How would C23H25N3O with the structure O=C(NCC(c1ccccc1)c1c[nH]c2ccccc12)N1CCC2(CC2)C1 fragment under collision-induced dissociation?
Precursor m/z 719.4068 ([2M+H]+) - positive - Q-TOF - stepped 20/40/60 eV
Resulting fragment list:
#m/z (Th)|INTENSITY
81.0700|4
98.0967|12
124.0760|25
141.1026|4
208.1126|5
220.1126|43
243.1496|27
263.1178|5
360.2075|100
Ion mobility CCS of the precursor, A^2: 272.1
